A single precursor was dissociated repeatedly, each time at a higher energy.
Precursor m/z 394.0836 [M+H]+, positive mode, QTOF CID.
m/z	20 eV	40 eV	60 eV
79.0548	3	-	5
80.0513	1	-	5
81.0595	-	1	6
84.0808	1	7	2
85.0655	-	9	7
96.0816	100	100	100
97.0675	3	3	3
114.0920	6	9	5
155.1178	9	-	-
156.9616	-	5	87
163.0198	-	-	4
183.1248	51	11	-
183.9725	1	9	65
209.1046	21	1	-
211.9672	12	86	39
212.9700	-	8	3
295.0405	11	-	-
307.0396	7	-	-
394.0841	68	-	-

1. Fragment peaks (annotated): 295.0405 C14H13Cl2N2O+; 211.9672 C9H4Cl2NO+; 183.9725 C8H4Cl2N+; 183.1248 C8H15N4O+; 96.0816 C6H10N+
2. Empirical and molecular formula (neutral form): C17H17Cl2N5O2
3. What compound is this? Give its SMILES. O=C(c1cc2c(Cl)c(Cl)ccc2[nH]1)N1CCCC(O)(Cn2ccnn2)C1
